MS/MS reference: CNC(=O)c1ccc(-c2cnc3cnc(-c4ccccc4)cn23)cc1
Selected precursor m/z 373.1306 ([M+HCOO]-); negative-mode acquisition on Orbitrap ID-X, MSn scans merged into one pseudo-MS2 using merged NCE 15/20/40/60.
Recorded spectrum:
44.9977|100, 270.1026|4, 327.1237|8
